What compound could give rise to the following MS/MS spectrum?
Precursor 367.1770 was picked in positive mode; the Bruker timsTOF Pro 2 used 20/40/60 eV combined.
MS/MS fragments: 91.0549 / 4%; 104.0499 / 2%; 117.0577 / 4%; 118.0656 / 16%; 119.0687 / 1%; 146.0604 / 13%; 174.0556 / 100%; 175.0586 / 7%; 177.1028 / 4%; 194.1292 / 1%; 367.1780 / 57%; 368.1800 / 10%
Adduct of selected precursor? [M+H]+
Which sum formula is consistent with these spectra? C20H22N4O3
Proposed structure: c12cc(C(=O)NCc3cccc(N4CCOCC4)n3)ccc1NC(=O)CC2
